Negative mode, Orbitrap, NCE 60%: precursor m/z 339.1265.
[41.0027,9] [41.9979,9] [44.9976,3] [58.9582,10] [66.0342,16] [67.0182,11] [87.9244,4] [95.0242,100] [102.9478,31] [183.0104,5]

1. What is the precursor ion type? [M-H]-
2. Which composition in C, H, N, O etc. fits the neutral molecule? C18H17FN4O2
3. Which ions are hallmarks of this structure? 41.9979 = cyanate
4. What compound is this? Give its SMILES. C(NC(=O)c1ccc(=O)[nH]n1)C(Cc1cccc(F)c1)n1cccc1
